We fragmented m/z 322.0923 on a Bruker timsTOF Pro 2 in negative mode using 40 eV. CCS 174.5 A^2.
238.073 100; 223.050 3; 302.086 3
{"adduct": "[M-H]-", "formula": "C14H12F3N5O", "fragments": "238.073 C12H8N5O-", "groups": "aniline nitrogen; benzene ring; imidazole; pyrimidine; trifluoromethyl", "smiles": "Cn1cnc2c(Nc3cccc(OCC(F)(F)F)c3)ncnc21", "name": "9-methyl-N-[3-(2,2,2-trifluoroethoxy)phenyl]-9H-purin-6-amine"}
